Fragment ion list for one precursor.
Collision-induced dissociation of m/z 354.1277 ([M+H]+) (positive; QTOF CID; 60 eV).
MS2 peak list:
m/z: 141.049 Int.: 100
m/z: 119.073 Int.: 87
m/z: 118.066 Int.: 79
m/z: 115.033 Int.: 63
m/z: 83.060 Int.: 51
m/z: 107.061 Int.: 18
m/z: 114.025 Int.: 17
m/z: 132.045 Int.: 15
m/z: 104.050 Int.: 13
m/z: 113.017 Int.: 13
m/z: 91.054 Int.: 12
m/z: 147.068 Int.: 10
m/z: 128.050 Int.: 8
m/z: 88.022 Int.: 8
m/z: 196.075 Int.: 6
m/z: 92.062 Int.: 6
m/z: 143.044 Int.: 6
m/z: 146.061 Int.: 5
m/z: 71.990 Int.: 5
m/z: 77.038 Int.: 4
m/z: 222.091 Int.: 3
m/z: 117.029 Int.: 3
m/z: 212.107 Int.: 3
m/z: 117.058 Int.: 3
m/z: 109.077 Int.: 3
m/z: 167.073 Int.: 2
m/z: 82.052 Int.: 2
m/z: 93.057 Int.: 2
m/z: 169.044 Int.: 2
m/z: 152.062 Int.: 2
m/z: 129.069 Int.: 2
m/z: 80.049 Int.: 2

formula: C19H19N3O2S
smiles: c1cc(NC(=O)C(C)Sc2nccn2C)ccc1Oc1ccccc1
name: 2-[(1-methyl-1H-imidazol-2-yl)sulfanyl]-N-(4-phenoxyphenyl)propanamide
